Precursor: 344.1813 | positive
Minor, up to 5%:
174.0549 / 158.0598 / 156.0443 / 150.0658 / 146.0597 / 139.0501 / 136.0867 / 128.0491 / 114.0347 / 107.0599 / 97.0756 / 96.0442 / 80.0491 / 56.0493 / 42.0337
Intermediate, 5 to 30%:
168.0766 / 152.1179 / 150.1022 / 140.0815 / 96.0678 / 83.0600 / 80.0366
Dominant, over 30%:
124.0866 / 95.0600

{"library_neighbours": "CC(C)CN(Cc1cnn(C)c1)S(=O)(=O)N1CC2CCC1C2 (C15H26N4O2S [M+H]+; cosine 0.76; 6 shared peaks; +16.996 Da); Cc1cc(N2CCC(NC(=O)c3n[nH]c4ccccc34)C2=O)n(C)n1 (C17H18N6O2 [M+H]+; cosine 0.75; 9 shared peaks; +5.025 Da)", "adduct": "[M+H]+", "neutral_mass": "343.1757", "formula": "C16H21N7O2", "fragments": "152.1179 C8H14N3+; 150.1022 C8H12N3+; 140.0815 C6H10N3O+; 124.0866 C6H10N3+; 96.0678 C5H8N2+; 95.0600 C5H7N2+; 83.0600 C4H7N2+; 80.0366 C4H4N2+", "name": "N-[1-(1,3-dimethyl-1H-pyrazol-5-yl)-2-oxopyrrolidin-3-yl]-5-(dimethylamino)pyrazine-2-carboxamide", "smiles": "CN(C)c1cnc(C(=O)NC2CCN(c3cc(C)nn3C)C2=O)cn1", "instrument": "Orbitrap ID-X", "collision_energy": "NCE 60"}
